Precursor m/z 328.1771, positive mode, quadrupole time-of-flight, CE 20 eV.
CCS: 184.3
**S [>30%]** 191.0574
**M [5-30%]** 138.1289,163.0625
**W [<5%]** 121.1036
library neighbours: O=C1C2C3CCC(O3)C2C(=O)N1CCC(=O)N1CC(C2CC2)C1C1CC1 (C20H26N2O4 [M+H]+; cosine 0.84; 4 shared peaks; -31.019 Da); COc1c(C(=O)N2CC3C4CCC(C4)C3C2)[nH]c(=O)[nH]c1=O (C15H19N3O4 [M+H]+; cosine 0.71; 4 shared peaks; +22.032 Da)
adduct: [M+H-H2O]+
formula: C17H23N5O3
fragments: 191.0574 C8H7N4O2+; 163.0625 C7H7N4O+; 138.1289 C9H16N+
groups: amide, alcohol, piperidine, pyrazole, pyrimidine
smiles: C1CCC1C1(O)CCN(C(=O)Cn2cnc3c(cnn3C)c2=O)CC1
